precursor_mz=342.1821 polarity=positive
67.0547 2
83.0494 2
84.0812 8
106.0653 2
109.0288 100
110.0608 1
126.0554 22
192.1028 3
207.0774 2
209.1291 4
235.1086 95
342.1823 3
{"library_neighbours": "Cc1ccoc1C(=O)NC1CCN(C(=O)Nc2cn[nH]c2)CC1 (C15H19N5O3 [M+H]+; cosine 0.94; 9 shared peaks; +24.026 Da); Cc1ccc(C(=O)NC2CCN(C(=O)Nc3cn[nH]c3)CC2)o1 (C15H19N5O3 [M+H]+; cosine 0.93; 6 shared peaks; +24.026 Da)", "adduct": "[M+H]+", "formula": "C19H23N3O3", "fragments": "235.1086 C12H15N2O3+; 209.1291 C11H17N2O2+; 126.0554 C6H8NO2+; 109.0288 C6H5O2+; 84.0812 C5H10N+", "diagnostic_ions": "84.0812 = tetrahydropyridinium (piperidine type)", "rdbe": "10", "smiles": "Cc1ccc(NC(=O)N2CCC(NC(=O)c3ccc(C)o3)CC2)cc1", "instrument": "Bruker timsTOF Pro 2", "collision_energy": "20/40/60 eV combined", "ccs": "186.9"}
